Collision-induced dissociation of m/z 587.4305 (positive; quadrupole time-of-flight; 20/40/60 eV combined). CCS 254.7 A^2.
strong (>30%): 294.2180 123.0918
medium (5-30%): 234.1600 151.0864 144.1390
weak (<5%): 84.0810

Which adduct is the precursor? [2M+H]+. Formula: C16H27N3O2. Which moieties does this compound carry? amide, piperidine, pyrazole. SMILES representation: c1(C(C)C(=O)N2CCC(OC(C)C)CC2)c(C)n[nH]c1C.
